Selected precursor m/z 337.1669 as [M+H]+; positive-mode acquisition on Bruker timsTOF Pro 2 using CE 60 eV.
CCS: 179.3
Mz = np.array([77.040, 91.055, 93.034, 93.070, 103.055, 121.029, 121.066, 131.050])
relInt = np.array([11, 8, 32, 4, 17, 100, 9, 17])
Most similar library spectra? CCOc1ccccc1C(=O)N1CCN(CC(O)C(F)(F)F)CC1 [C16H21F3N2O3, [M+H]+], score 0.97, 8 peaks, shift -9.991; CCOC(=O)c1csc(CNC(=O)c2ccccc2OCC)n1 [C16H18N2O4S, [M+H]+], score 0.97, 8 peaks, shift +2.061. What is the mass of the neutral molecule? 336.1586. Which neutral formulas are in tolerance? C13H25ClF4N2O (+1.4 ppm), C19H20N4O2 (+3.0 ppm), C16H24ClF3N2 (+4.8 ppm), C11H24N6O4S (+4.9 ppm), C14H26FN2O4P (-5.4 ppm); 41 CHNOPSFCl formulas within 10 ppm. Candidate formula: C19H20N4O2. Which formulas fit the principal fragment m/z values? 121.029 C7H5O2+; 103.055 C8H7+; 93.034 C6H5O+. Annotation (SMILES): CCOc1ccccc1C(=O)Nc1ccccc1-c1nncn1CC.
